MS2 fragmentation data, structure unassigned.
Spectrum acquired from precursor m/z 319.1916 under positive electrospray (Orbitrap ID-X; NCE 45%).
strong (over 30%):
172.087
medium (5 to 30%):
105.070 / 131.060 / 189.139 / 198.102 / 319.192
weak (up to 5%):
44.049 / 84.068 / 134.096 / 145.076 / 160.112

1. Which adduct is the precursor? [M+H]+
2. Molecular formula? C20H22N4
3. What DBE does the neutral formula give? 12
4. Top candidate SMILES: c1ccc(CCN2CCN(c3ncnc4ccccc34)CC2)cc1
